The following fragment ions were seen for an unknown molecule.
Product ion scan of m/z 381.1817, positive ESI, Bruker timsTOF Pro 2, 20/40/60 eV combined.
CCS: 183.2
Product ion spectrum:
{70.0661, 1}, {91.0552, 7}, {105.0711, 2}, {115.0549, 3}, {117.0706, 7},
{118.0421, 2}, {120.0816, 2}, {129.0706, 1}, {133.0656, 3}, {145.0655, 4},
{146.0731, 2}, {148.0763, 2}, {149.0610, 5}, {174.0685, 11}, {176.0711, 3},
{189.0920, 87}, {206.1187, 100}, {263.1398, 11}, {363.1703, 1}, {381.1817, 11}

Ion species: [M+H]+
Monoisotopic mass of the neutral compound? 380.1736
Annotated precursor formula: C22H25N2O4+
What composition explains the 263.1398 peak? C14H19N2O3+
The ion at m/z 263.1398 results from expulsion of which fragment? C8H6O
Do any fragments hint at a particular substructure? 91.0552 = benzyl/tropylium
Deduce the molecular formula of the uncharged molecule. C22H24N2O4
Any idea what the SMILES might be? O=C(Cc1ccccc1)NCC(=O)N1CCCC1c1cccc2c1OCCO2
